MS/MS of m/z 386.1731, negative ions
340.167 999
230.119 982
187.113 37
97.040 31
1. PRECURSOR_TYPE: [M+HCOO]-
2. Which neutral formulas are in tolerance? C19H23N3O3 (+2.8 ppm), C19H23F4N (-5.2 ppm), C12H20FN9O2 (+7.3 ppm); 42 CHNOPSFCl formulas within 10 ppm
3. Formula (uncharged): C19H23N3O3
4. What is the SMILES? Cc1noc(CCNC(=O)C2CC23CC(C)(C)Oc2ccccc23)n1
5. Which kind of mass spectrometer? Bruker timsTOF Pro 2
6. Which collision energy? 20 eV
7. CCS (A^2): 198.8
